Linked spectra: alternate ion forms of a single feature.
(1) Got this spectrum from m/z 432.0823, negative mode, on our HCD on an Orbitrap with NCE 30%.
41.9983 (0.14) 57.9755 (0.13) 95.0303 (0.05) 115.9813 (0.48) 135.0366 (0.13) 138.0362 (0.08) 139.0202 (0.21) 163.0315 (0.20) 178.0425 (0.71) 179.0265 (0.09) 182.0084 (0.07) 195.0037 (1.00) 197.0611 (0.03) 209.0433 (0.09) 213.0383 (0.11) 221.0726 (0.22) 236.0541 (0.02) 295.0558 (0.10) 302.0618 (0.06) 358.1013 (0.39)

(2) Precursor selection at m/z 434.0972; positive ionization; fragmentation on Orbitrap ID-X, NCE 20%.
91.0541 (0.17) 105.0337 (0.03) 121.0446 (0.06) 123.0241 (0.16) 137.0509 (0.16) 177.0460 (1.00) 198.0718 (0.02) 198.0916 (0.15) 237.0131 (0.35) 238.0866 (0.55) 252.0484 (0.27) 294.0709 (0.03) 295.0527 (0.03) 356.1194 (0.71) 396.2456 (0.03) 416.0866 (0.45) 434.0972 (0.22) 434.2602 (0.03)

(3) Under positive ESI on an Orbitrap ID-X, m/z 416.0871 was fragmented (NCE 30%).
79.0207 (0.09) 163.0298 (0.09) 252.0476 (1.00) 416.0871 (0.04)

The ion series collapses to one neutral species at 433.0896 from 432.0823 as [M-H]-, 433.0899 from 434.0972 as [M+H]+, 433.0904 from 416.0871 as [M+H-H2O]+.
{"formula": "C23H16FN3O3S", "fragments": "from the [M+H]+ precursor, 416.0866 C23H15FN3O2S+; 238.0866 C15H12NO2+; 237.0131 C10H6FN2O2S+; 198.0916 C13H12NO+; 137.0509 C7H6FN2+", "smiles": "O=C(CSc1nnc(-c2cccc(F)c2)o1)Nc1ccccc1C(=O)c1ccccc1"}
